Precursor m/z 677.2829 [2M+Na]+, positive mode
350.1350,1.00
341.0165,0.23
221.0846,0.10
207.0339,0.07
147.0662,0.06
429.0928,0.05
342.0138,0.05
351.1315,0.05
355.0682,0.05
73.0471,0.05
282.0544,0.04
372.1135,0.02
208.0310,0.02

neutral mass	327.1471
formula	C19H21NO4
rdbe	10
name	3-methyl-1-[3-(5-phenylfuran-2-yl)propanoyl]pyrrolidine-3-carboxylic acid
smiles	CC1(C(=O)O)CCN(C(=O)CCc2ccc(-c3ccccc3)o2)C1
instrument	Bruker timsTOF Pro 2
collision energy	stepped 20/40/60 eV
ccs	240.2
